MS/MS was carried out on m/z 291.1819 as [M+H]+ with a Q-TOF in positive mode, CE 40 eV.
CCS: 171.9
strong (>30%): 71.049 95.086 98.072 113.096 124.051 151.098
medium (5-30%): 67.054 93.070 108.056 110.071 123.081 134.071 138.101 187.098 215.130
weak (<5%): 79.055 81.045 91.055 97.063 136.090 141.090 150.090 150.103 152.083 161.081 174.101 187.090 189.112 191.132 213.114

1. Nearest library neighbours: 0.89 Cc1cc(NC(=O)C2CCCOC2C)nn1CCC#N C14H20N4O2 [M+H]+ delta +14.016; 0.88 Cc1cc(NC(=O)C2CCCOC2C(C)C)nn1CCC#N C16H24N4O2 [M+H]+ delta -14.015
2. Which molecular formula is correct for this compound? C15H22N4O2
3. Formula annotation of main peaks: 215.130 C12H15N4+; 151.098 C7H11N4+; 124.051 C5H6N3O+; 113.096 C7H13O+; 110.071 C5H8N3+; 98.072 C4H8N3+; 95.086 C7H11+; 71.049 C4H7O+
4. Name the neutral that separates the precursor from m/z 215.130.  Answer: C3H8O2
5. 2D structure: CCC1OCCCC1C(=O)Nc1cc(C)n(CCC#N)n1
